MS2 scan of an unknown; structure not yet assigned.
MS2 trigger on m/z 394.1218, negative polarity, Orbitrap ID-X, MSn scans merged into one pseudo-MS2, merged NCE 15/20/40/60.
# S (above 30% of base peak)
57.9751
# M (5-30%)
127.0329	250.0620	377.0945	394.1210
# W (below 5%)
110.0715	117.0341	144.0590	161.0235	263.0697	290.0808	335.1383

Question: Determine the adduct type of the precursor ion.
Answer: [M-H]-
Question: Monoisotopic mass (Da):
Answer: 395.1304
Question: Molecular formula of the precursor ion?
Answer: C21H20N3O3S-
Question: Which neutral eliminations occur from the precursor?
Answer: H3N (ammonia) to 377.0945
Question: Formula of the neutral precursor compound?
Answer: C21H21N3O3S
Question: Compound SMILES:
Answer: CCC(CC(c1ccccc1)c1c(O)c2ccccc2oc1=O)=NNC(N)=S
